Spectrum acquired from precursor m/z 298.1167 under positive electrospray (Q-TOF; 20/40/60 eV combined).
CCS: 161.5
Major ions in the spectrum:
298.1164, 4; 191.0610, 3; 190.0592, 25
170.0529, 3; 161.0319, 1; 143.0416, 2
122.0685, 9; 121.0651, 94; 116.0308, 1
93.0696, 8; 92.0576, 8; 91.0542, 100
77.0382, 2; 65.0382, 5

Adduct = [M+H]+
Neutral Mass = 297.1089
Precursor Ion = C14H15F3N3O+
Fragments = 190.0592 C7H7F3N3+, 121.0651 C8H9O+, 91.0542 C7H7+
Diagnostic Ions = 91.0542 = benzyl/tropylium, 77.0382 = phenyl
Formula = C14H14F3N3O
Rdbe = 8
Groups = methoxy; benzene ring; pyrimidine; trifluoromethyl
Smiles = COc1ccccc1CNc1nc(C)cc(C(F)(F)F)n1
